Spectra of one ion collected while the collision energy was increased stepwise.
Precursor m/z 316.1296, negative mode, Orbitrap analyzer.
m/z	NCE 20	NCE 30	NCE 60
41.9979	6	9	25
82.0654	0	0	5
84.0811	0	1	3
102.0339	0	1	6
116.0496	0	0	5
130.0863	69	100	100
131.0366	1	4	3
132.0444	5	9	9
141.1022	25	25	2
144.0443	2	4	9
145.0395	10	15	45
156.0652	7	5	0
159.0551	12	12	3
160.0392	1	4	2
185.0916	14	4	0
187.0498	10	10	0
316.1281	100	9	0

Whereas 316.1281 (C16H18N3O4-) is the most intense fragment under gentle conditions, 130.0863 (C6H12NO2-) prevails under harsh ones.
1. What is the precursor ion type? [M-H]-
2. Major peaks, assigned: 187.0498 C10H7N2O2-; 159.0551 C9H7N2O-; 145.0395 C8H5N2O-; 130.0863 C6H12NO2-; 41.9979 CNO-
3. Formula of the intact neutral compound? C16H19N3O4
4. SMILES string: CC(C)CC(NC(=O)Cn1ncc2ccccc2c1=O)C(=O)O
